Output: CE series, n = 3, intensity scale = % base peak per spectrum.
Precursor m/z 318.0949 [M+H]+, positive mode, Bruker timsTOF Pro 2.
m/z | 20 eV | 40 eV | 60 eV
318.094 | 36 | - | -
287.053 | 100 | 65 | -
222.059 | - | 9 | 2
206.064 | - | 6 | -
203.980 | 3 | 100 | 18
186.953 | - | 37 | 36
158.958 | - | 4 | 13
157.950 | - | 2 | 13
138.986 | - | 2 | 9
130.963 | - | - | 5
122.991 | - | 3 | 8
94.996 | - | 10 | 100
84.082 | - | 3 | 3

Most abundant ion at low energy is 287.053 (C11H15N2O3S2+); at high energy it is 94.996 (C5H3S+).
Formula	C12H19N3O3S2
Smiles	CNCC1CCCN1C(=O)c1cc(S(N)(=O)=O)c(C)s1
